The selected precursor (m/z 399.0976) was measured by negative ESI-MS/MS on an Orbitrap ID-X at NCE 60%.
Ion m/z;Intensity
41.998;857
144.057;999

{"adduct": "[M+Cl]-", "neutral_mass": "364.1284", "candidate_formulas": "C10H17F5N6O3 (-0.1 ppm), C18H16N6O3 (-0.5 ppm), C10H26ClN4O6P (+1.0 ppm), C13H16F4N6O2 (+3.1 ppm), C11H27ClFN4O2PS (+4.7 ppm); 57 CHNOPSFCl formulas within 5 ppm", "formula": "C18H16N6O3", "diagnostic_ions": "41.998 = cyanate", "smiles": "O=C(CCc1nc(-c2ccco2)no1)NCc1ccnc(-n2ccnc2)c1"}
